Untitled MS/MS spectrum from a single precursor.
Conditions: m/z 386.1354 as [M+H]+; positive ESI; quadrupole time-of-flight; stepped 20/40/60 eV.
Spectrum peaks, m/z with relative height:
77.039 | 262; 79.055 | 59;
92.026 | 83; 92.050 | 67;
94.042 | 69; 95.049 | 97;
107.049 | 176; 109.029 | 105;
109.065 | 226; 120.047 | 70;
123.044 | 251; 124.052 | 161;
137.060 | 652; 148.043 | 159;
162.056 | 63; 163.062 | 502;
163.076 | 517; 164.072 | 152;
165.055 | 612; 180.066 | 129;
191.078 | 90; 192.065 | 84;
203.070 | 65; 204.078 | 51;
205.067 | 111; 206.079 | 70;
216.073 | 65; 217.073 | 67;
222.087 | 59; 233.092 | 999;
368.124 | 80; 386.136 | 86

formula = C19H19N3O6
smiles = COc1ccc(OCC(=O)Nc2nonc2-c2ccc(OC)c(OC)c2)cc1
name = N-[4-(3,4-dimethoxyphenyl)-1,2,5-oxadiazol-3-yl]-2-(4-methoxyphenoxy)acetamide
